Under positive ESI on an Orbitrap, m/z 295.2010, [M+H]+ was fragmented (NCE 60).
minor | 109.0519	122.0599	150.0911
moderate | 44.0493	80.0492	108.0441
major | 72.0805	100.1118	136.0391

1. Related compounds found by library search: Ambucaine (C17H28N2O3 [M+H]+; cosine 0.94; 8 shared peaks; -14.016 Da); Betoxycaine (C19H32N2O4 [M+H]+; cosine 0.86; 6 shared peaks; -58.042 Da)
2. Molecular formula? C16H26N2O3
3. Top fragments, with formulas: 136.0391 C7H6NO2+, 100.1118 C6H14N+, 72.0805 C4H10N+
4. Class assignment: Benzene and substituted derivatives / Benzoic acids and derivatives
5. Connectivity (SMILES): O=C(OCCN(CC)CC)c1ccc(N)cc1OCCC
6. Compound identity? Propoxycaine
